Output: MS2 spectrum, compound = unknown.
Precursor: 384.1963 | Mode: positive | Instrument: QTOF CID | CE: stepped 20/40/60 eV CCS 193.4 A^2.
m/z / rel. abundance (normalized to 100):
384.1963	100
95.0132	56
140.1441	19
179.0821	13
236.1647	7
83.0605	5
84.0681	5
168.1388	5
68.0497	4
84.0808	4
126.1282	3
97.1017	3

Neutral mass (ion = [M+H]+): 384.1963 - 1.0073 = 383.1890 Da.
Taking C18H29N3O4S from the 63 candidates at 10 ppm (+3.0 ppm error, RDBE 6).
Top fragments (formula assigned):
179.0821 C9H11N2O2+, loss of C9H19NO2S
140.1441 C9H18N+, loss of C9H12N2O4S
95.0132 C5H3O2+, loss of C13H27N3O2S
84.0681 C4H8N2+, loss of C14H22NO4S
83.0605 C4H7N2+, loss of C14H23NO4S
The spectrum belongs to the C18H29N3O4S compound CC(C)(C)C1CCN(S(=O)(=O)N2CCN(C(=O)c3ccco3)CC2)CC1.
